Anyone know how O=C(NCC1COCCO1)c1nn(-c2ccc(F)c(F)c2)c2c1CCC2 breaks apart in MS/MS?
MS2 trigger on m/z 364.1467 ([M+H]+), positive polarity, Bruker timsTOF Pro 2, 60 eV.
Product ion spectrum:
strong (>30%): 153.039 247.068 [C13H9F2N2O+]
medium (5-30%): 113.021 [C6H3F2+] 178.046 191.042 [C10H5F2N2+] 192.063 219.073 [C12H9F2N2+] 245.053 [C13H7F2N2O+]
Ion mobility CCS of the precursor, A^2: 187.9
